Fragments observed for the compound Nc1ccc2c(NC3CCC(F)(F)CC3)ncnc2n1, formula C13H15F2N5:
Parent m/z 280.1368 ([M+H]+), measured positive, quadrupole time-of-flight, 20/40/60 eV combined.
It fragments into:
High [above 30% of base peak]: [118.0405, 162.0778, 280.1377]
Mid [5-30%]: [91.0298, 135.0671, 145.0514, 260.1313]
Low [below 5%]: [77.0394, 79.0550, 99.0611]
